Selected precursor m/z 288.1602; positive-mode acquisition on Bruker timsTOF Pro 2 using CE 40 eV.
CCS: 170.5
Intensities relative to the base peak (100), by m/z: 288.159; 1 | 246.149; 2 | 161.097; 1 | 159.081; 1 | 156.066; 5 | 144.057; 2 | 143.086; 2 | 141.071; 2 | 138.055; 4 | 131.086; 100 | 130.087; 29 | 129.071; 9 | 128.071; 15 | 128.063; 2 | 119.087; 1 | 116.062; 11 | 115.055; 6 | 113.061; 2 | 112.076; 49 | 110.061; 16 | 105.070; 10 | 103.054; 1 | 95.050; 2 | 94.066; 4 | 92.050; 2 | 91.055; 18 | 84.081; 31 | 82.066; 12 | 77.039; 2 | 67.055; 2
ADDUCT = [M+H]+
NEUTRAL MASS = 287.1521
PRECURSOR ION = C17H22NO3+
FRAGMENTS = 131.086 C10H11+, 112.076 C6H10NO+, 84.081 C5H10N+
DIAGNOSTIC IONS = 91.055 = benzyl/tropylium, 84.081 = tetrahydropyridinium (piperidine type)
FORMULA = C17H21NO3
RDBE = 8
GROUPS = carboxylic acid; amide; benzene ring; piperidine
SMILES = Cc1ccc(C=CCC(=O)N2CCC(C(=O)O)CC2)cc1
NAME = 1-[4-(4-methylphenyl)but-3-enoyl]piperidine-4-carboxylic acid
